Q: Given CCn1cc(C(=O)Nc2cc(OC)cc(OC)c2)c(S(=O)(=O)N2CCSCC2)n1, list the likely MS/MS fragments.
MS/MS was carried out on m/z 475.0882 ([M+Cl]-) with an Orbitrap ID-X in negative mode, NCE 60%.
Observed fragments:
95.0609 100 C5H7N2-
274.1183 89
58.9954 76 C2H3S-
200.0489 58
